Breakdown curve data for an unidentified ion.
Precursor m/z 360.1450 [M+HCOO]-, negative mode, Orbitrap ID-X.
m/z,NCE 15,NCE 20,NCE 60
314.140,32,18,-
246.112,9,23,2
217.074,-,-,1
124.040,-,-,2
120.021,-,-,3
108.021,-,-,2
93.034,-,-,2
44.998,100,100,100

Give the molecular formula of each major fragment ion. 314.140 C18H20NO4-
What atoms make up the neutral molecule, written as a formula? C18H21NO4
Please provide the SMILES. CCOc1ccc(C(=O)NCC(O)(c2ccco2)C2CC2)cc1
